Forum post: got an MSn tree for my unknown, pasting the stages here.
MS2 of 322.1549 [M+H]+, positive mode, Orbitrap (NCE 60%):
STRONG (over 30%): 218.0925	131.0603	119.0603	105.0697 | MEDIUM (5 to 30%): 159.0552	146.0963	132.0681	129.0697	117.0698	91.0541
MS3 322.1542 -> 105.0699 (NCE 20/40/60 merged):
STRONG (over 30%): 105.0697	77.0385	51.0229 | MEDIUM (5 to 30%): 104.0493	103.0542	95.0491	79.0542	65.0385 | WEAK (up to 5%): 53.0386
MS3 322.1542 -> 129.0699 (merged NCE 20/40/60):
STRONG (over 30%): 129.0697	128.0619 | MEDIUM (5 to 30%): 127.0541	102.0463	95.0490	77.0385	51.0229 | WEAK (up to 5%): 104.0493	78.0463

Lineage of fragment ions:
C19H20N3O2+ -(C11H11N3O2)-> C8H9+
C19H20N3O2+ -(C9H11N3O2)-> C10H9+
Formula	C19H19N3O2
Smiles	O=C(Cn1cnc2ccccc21)NCC1Cc2ccccc2CO1
